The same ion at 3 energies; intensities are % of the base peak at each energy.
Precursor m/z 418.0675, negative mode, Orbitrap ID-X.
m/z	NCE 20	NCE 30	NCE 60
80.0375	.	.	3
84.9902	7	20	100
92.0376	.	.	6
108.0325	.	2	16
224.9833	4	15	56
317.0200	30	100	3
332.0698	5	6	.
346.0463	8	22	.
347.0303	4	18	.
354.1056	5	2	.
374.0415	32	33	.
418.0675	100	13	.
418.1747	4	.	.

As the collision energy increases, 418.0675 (C16H15F3N3O5S-) gives way to 84.9902 (CF3O-) as the dominant ion.
Precursor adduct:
[M-H]-
Note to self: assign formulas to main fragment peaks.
374.0415 C14H11F3N3O4S-; 224.9833 C7H4F3O3S-; 84.9902 CF3O-
Anyone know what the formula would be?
C16H16F3N3O5S
Structural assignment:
CC(O)CNC(=O)c1ncc(S(=O)(=O)c2ccc(OC(F)(F)F)cc2)cc1N
